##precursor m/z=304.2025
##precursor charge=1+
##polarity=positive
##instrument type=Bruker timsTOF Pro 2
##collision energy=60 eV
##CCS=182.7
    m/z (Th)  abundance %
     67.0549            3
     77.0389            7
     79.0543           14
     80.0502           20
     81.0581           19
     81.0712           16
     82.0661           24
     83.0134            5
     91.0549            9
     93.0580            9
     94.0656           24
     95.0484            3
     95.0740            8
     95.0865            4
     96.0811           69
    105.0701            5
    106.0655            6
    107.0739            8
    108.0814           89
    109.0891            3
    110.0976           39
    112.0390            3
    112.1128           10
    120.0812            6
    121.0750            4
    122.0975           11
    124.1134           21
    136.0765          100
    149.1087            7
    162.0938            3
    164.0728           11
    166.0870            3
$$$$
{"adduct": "[M+H]+", "formula": "C17H25N3O2", "smiles": "Cc1nc(CC2CC2)oc1C(=O)N1CCC2(CCN(C)C2)C1"}
